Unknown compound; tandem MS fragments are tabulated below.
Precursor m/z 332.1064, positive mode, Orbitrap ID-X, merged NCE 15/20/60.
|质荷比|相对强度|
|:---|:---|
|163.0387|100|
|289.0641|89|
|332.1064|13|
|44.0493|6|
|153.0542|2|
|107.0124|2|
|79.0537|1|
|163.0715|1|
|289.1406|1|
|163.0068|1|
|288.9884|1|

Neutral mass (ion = [M+H]+): 332.1064 - 1.0073 = 331.0991 Da.
Filtering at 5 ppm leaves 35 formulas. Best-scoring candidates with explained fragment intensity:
C16H17N3O3S +0.2 ppm, 99%
C15H19ClFNO4 +1.4 ppm, 99%
C13H15F2N3O5 +3.5 ppm, 99%
C16H17N3O3S and C13H15F2N3O5 tie on the fragments. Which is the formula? C16H17N3O3S (+0.2 ppm, RDBE 10).
Assign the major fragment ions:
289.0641 C14H13N2O3S+, loss of C2H5N
163.0387 C9H7O3+, loss of C7H11N3S
44.0493 C2H6N+, loss of C14H12N2O3S
Cleavage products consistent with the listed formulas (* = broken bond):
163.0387 *C(=O)c1ccc2c(c1)OCCO2
Structure: CN1CCc2nc(NC(=O)c3ccc4c(c3)OCCO4)sc2C1 (C16H17N3O3S).
